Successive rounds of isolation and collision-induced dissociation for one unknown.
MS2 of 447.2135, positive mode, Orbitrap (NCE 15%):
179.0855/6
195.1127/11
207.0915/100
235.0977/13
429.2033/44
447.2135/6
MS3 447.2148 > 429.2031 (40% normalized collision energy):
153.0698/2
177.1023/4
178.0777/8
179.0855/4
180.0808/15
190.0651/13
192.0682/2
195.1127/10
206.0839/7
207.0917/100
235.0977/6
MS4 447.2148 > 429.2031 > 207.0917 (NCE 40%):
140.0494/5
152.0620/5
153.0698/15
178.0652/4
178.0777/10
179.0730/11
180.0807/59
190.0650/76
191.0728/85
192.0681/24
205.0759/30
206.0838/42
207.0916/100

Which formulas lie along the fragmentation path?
C24H27N6O3+ -(H2O)-> C24H25N6O2+ -(C10H14N4O2)-> C14H11N2+
Which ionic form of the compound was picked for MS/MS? [M+H]+
Provide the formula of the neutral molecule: C24H26N6O3
Chemical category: Benzene and substituted derivatives / Biphenyls and derivatives
Structure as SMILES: c1cc(Cn2c(CCC)nc(C(C)(C)O)c2C(=O)O)ccc1-c1ccccc1-c1nn[nH]n1
Q: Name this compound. Olmesartan
